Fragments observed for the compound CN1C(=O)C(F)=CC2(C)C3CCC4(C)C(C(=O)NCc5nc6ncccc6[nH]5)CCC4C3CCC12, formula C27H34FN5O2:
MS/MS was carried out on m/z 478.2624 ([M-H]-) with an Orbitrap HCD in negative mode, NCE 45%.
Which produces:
147.0675 0.82 [C7H7N4-]
238.0287 0.02
265.0393 0.10
275.0238 0.02
293.0341 1.00
294.0419 0.06
392.1383 0.03
478.2609 0.33 [C27H33FN5O2-]
